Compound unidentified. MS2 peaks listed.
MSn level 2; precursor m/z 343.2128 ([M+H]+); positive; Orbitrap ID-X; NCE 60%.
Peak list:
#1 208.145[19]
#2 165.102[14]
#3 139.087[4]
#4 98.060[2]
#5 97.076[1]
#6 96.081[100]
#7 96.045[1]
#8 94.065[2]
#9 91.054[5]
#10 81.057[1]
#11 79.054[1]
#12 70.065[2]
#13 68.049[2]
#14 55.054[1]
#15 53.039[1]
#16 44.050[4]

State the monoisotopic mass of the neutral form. 342.2056. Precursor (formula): C19H27N4O2+. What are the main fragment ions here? 208.145 C11H18N3O+, 165.102 C9H13N2O+, 139.087 C7H11N2O+, 96.081 C6H10N+, 91.054 C7H7+, 44.050 C2H6N+. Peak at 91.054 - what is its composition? C7H7+. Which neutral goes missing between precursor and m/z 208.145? C8H9NO. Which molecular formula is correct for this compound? C19H26N4O2. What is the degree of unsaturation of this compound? 9. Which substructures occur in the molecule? amide, tertiary amine, benzene ring, piperidine. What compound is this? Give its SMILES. CC(C)c1nnc(C2CCN(CC(=O)NCc3ccccc3)CC2)o1.
